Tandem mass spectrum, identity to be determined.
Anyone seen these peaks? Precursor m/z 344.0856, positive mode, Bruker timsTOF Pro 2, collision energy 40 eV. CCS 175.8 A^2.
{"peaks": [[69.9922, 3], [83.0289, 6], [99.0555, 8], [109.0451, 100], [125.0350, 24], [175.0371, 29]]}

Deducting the [M+H]+ adduct from the precursor gives 344.0856 - 1.0073 = 343.0783 Da.
Taking C14H12F3N3O4 from the 91 candidates at 10 ppm (+1.0 ppm error, RDBE 9).
So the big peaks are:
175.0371 C8H6F3O+, loss of C6H7N3O3
125.0350 C5H5N2O2+, loss of C9H8F3NO2
99.0555 C4H7N2O+, loss of C10H6F3NO3
These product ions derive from Cc1cc(NC(=O)C(=O)NCc2ccccc2OC(F)(F)F)no1, molecular formula C14H12F3N3O4.
